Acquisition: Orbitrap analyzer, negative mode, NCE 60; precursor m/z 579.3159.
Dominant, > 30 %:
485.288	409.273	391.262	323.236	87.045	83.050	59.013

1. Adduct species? [M+HCOO]-
2. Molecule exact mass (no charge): 534.3193
3. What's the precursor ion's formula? C31H47O10-
4. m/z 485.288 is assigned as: C29H41O6-
5. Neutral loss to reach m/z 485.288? C2H6O4
6. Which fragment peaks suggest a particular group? 59.013 = acetate or sugar cross-ring ion
7. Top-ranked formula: C30H46O8
8. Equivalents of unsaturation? 8
9. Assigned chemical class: Prenol lipids / Sesterterpenoids
10. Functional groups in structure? carboxylic acid; alcohol
11. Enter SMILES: CC1(CO)CC(O)C2(C(=O)O)CCC34CC3(C=CC3C5(C)C(O)C(O)C(O)C(C)(CO)C5CCC34C)C2C1
